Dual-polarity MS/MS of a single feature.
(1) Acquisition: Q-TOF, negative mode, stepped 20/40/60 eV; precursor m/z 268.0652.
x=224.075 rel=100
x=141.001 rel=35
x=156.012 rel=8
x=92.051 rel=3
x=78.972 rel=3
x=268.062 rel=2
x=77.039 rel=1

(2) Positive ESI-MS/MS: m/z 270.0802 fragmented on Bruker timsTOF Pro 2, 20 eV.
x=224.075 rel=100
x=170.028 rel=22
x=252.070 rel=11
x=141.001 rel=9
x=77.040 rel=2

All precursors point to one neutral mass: 269.0725 from 268.0652 as [M-H]-, 269.0729 from 270.0802 as [M+H]+.
formula	C12H15NO4S
fragments	from the [M-H]- precursor, 224.075 C11H14NO2S-, 156.012 C6H6NO2S-, 141.001 C6H5O2S-, 92.051 C6H6N-
smiles	C1C(C(=O)O)CCCN1S(=O)(=O)c1ccccc1
